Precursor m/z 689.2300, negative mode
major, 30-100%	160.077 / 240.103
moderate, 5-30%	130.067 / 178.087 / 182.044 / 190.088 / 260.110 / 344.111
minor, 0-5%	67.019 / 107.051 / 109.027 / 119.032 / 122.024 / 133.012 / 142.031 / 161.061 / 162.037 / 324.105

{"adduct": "[2M-H]-", "neutral_mass": "345.1188", "formula": "C16H18F3NO4", "fragments": "240.103 C15H14NO2-, 182.044 C6H7F3NO2-, 160.077 C10H10NO-", "groups": "carboxylic acid, amide, methoxy, benzene ring, pyrrolidine, trifluoromethyl", "name": "(3S,4S)-1-[3-(3-methoxyphenyl)propanoyl]-4-(trifluoromethyl)pyrrolidine-3-carboxylic acid", "smiles": "COc1cccc(CCC(=O)N2CC(C(=O)O)C(C(F)(F)F)C2)c1", "instrument": "Bruker timsTOF Pro 2", "collision_energy": "60 eV", "ccs": "242.9"}
